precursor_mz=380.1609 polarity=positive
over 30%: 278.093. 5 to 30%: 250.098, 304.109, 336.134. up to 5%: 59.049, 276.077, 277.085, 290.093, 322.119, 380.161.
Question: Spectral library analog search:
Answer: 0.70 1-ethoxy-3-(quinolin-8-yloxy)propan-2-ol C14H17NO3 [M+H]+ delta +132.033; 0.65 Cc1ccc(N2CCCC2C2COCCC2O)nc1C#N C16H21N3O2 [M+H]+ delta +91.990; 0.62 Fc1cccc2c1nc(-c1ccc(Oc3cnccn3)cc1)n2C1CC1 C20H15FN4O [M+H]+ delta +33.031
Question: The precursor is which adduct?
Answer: [M+H]+
Question: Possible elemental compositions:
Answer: C21H21N3O4 (+1.1 ppm), C14H18F5N7 (-2.0 ppm), C18H25ClF3NO2 (+2.7 ppm), C16H22ClN7O2 (+3.4 ppm); 44 CHNOPSFCl formulas within 5 ppm
Question: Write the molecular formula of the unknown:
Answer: C21H21N3O4
Question: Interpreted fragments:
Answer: 336.134 C19H18N3O3+; 322.119 C18H16N3O3+; 304.109 C18H14N3O2+; 278.093 C16H12N3O2+; 276.077 C16H10N3O2+; 250.098 C15H12N3O+; 59.049 C3H7O+
Question: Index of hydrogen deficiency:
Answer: 13
Question: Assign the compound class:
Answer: Benzodiazines
Question: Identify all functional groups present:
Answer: alcohol, methoxy, aniline nitrogen, benzene ring, pyrimidine, alkyne
Question: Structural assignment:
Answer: C(COC)Oc1cc2ncnc(Nc3cccc(C#C)c3)c2cc1OCCO
Question: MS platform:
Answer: Orbitrap ID-X
Question: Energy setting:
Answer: 45% (normalized)
